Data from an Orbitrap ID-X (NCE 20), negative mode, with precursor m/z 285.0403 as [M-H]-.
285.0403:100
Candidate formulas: C15H10O6 (-0.6 ppm), C10H17Cl2FN2S (+0.8 ppm), C10H19ClO3S2 (+4.1 ppm); 30 CHNOPSFCl formulas within 5 ppm
From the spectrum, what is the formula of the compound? C15H10O6
